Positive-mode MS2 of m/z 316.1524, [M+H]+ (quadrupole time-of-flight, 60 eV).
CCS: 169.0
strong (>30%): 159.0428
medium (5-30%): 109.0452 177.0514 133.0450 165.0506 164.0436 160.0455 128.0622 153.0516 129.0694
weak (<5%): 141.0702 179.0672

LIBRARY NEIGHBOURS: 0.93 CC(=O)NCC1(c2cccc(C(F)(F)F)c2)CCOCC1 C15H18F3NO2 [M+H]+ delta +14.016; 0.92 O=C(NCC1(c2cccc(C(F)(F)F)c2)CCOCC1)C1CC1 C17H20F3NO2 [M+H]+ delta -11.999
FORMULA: C16H20F3NO2
GROUPS: amide, benzene ring, trifluoromethyl
SMILES: C(C)C(=O)NCC1(c2cccc(C(F)(F)F)c2)CCOCC1
